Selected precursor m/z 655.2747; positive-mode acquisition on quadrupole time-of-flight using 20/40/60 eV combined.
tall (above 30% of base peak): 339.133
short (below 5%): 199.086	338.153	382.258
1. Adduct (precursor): [2M+Na]+
2. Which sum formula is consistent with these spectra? C17H20N2O4
3. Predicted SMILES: O=C1CC(Cc2ccc(C(=O)N3CCCC3CO)cc2)C(=O)N1
